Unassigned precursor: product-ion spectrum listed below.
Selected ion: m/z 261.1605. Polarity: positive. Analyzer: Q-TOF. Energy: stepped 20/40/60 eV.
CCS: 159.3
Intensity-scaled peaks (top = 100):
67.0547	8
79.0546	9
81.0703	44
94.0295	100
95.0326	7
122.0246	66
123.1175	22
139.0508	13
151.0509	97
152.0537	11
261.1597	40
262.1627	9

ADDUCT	[M+H]+
FORMULA	C15H20N2O2
SMILES	CC1CN(C(=O)c2ncccc2O)C2CCCCC12
